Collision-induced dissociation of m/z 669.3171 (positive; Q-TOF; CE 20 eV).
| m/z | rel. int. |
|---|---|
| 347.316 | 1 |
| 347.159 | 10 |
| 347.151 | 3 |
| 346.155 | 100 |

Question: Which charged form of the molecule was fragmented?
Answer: [2M+Na]+
Question: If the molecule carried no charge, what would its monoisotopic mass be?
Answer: 323.1645
Question: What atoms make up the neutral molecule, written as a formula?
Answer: C16H22FN3O3
